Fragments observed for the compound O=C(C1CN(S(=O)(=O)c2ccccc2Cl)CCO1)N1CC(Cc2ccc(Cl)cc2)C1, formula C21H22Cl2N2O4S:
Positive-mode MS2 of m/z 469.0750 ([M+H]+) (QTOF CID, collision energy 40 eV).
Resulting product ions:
84.0452 100
86.0605 4
96.0452 4
100.0399 3
111.0006 4
125.0162 15
129.0708 12
130.0785 18
158.9680 23
165.0477 100
174.9625 12
182.0740 35
194.0739 7
236.0843 3
260.0155 38
469.0752 7
Ion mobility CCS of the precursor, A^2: 198.1
